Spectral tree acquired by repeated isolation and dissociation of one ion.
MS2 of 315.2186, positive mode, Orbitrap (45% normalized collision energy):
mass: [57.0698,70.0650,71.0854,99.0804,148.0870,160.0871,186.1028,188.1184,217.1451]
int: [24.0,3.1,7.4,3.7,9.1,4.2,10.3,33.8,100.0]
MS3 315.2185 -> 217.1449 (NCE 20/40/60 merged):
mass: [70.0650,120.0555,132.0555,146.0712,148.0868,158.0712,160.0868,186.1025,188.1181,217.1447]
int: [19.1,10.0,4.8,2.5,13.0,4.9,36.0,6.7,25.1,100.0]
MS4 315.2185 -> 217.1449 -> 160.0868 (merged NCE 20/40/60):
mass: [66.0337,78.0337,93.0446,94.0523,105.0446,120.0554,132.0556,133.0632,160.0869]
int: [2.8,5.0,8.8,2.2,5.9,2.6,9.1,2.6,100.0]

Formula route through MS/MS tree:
C18H27N4O+ -(C6H10O)-> C12H17N4+ -(C3H7N)-> C9H10N3+
1. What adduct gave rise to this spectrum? [M+H]+
2. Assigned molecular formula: C18H26N4O
3. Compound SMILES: CCn1c(C2CCN(C(=O)CC(C)(C)C)C2)nc2cccnc21
4. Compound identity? 1-(3-{3-ETHYL-3H-IMIDAZO[4,5-B]PYRIDIN-2-YL}PYRROLIDIN-1-YL)-3,3-DIMETHYLBUTAN-1-ONE
